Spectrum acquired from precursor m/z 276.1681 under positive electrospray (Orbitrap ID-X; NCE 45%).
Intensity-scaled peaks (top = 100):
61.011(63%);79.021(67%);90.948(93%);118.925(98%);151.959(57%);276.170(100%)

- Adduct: [M+Na]+
- What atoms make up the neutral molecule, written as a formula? C13H23N3O2
